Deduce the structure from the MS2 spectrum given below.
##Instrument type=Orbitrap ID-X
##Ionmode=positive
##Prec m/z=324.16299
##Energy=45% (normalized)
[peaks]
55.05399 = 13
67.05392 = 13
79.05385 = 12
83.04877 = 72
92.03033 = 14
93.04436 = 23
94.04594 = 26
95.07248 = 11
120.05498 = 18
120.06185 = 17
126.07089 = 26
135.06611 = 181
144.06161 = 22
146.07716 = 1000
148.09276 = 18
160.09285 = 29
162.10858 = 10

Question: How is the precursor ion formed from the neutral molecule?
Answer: [M+H]+
Question: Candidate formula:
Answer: C15H19F2N5O
Question: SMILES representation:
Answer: Cc1cncnc1-c1noc(CC2CCN(CC(F)F)CC2)n1
